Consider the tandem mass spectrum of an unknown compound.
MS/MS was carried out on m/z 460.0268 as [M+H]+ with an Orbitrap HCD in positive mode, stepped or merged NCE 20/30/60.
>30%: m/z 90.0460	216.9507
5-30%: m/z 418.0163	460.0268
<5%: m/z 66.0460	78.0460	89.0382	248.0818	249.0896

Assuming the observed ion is [M+H]+, M is 460.0268 - 1.0073 = 459.0195 Da.
Allowing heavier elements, C18H14IN5O2 fits at +0.7 ppm (RDBE 14).
Candidate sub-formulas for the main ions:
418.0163 C16H13IN5O+, loss of ketene (C2H2O)
216.9507 C7H6I+, loss of C11H9N5O2
90.0460 C7H6+, loss of C11H9IN5O2
89.0382 C7H5+, loss of C11H10IN5O2
78.0460 C6H6+, loss of C12H9IN5O2
Identify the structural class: Organoheterocyclic compounds / Benzimidazoles
Structure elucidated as CC(=O)Nc1nonc1-c1nc2ccccc2n1Cc1cccc(I)c1; its formula is C18H14IN5O2.
